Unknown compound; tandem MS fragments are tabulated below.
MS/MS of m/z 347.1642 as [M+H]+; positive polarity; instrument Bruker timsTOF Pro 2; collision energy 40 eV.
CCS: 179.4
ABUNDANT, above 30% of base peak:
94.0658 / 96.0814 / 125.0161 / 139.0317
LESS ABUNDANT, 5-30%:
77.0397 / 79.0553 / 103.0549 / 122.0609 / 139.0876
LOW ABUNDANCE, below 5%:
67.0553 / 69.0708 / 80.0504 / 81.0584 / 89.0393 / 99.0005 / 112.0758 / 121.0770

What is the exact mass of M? 346.1560
What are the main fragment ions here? 125.0161 C7H6Cl+; 96.0814 C6H10N+; 94.0658 C6H8N+; 79.0553 C6H7+; 77.0397 C6H5+
Proposed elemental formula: C18H23ClN4O
Identify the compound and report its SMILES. CC(C)(CNC(=O)C1CCc2[nH]nnc2C1)Cc1cccc(Cl)c1
